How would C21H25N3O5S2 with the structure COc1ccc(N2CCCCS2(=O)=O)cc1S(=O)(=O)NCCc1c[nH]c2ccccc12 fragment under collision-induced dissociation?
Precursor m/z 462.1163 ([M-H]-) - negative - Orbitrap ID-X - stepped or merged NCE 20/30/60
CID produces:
61.988:53 63.962:691 64.970:69 77.965:34 79.980:119 159.091:24 176.094:258 212.024:39 225.032:24 240.056:22 255.079:157 319.041:999[C11H15N2O5S2-] 462.115:146[C21H24N3O5S2-]
